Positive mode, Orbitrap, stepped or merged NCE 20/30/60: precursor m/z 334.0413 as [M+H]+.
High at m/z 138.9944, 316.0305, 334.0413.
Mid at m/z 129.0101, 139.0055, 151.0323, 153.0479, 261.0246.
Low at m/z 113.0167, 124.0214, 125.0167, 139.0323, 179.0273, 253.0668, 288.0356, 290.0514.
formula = C15H12ClN3O2S
groups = amide, benzene ring, thiazole, pyrimidine, aryl chloride
smiles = Cc1nc2scc(C)n2c(=O)c1NC(=O)c1ccc(Cl)cc1
